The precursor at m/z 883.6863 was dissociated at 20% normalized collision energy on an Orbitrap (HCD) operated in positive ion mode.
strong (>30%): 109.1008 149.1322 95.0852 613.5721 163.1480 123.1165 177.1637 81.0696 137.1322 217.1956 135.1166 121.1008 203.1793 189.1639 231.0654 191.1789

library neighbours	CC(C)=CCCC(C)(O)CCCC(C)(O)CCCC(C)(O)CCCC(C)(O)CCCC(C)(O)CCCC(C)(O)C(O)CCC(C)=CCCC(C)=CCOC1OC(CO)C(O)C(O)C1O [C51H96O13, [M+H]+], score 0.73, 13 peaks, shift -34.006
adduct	[M+H]+
formula	C51H94O11
fragments	217.1956 C16H25+, 177.1637 C13H21+, 149.1322 C11H17+, 137.1322 C10H17+, 135.1166 C10H15+, 123.1165 C9H15+, 109.1008 C8H13+, 81.0696 C6H9+
class	Prenol lipids / Polyterpenoids
smiles	C(C)(=CCCC(C)=CCCC(C)=CCOC1OC(CO)C(O)C(O)C1O)CCCC(C)(O)CCCC(C)(O)CCCC(C)(O)CCCC(C)(O)CCCC(C)(O)CCC=C(C)C
